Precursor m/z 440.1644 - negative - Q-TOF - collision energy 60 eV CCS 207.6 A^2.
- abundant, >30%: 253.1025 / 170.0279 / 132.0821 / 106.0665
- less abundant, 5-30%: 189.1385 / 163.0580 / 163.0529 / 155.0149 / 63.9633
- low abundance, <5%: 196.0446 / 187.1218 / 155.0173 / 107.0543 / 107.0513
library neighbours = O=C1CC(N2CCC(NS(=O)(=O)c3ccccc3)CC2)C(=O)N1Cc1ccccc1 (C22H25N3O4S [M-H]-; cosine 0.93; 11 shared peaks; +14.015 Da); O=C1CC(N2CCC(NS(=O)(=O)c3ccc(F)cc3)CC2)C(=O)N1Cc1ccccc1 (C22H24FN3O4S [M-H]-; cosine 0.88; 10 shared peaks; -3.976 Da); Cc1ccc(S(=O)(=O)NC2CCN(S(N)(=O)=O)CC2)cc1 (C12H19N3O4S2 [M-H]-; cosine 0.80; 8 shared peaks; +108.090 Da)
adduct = [M-H]-
neutral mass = 441.1722
candidate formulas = C23H27N3O4S (-1.2 ppm), C18H30F2NO7P (-2.5 ppm), C29H22F3N (+2.8 ppm), C12H30ClF2N7O4S (-4.5 ppm); 175 CHNOPSFCl formulas within 10 ppm
formula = C23H27N3O4S
rdbe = 12
smiles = Cc1cccc(S(=O)(=O)NC2CCN(C3CC(=O)N(Cc4ccccc4)C3=O)CC2)c1
